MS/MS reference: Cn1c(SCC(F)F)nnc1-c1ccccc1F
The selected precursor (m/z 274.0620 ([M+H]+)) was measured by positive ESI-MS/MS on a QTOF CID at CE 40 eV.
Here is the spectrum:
- LOW ABUNDANCE (below 5%): 132.068 138.019 176.062 211.039
- LESS ABUNDANT (5-30%): 122.040 150.059 189.036 192.040 210.040 254.056 274.063
- ABUNDANT (above 30% of base peak): 136.056 190.044 208.035 209.042
Collision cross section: 152.9
